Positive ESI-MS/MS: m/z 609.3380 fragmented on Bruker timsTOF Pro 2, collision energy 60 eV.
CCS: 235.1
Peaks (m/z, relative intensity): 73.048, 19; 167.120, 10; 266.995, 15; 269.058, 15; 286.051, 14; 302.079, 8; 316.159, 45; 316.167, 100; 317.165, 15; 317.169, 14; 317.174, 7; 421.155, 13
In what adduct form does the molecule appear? [2M+Na]+. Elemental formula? C15H23N3O3. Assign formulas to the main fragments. 167.120 C9H15N2O+. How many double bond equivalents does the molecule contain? 6. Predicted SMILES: COc1ncccc1NC(=O)N1CCCOC(C(C)C)C1. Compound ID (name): N-(2-methoxypyridin-3-yl)-2-(propan-2-yl)-1,4-oxazepane-4-carboxamide.
